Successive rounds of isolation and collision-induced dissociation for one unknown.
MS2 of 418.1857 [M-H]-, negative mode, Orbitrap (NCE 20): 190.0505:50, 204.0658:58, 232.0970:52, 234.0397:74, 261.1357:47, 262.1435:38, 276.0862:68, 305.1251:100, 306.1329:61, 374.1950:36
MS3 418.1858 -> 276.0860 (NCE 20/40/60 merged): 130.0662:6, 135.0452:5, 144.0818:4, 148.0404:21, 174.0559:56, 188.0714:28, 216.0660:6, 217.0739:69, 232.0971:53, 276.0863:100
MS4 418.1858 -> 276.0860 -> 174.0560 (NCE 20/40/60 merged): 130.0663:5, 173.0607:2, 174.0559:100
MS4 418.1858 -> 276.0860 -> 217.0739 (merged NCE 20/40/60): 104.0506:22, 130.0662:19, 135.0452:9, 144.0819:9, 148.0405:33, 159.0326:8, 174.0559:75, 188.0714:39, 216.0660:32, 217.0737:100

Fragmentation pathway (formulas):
C22H28NO7- -(C8H14O2)-> C14H14NO5- -(C4H6O3)-> C10H8NO2-
- Based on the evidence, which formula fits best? C22H29NO7
- Chemical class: Carboxylic acids and derivatives / Amino acids, peptides, and analogues
- Annotated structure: CCC(C)C(C(=O)O)N1Cc2c(OCC=C(C)C)c(C)c(OC)c(C(=O)O)c2C1=O
